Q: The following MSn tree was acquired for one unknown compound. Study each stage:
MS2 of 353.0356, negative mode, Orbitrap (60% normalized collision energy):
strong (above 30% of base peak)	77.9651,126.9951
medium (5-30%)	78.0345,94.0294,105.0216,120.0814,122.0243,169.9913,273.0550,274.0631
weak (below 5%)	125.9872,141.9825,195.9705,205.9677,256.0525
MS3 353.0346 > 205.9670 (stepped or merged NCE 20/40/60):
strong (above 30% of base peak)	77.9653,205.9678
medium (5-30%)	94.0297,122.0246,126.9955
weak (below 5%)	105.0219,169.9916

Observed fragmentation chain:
C15H14ClN2O4S- -(C9H9NO)-> C6H5ClNO3S-
ADDUCT	[M-H]-
FORMULA	C15H15ClN2O4S
NAME	Xipamide
SMILES	Cc1cccc(C)c1NC(=O)c1cc(S(N)(=O)=O)c(Cl)cc1O
